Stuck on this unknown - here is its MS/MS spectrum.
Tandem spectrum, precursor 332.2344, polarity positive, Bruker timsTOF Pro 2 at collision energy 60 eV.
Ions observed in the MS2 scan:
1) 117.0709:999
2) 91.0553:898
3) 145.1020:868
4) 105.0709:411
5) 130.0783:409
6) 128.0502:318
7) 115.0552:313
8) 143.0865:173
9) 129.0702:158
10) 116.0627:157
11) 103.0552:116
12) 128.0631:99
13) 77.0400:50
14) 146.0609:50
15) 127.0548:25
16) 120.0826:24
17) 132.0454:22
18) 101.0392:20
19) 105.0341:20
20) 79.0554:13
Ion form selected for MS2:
[M+H]+
Which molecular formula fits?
C19H29N3O2
What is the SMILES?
C1(c2ccccc2)CC(C)N(C(=O)NC(C)C(=O)NC(C)CC)C1
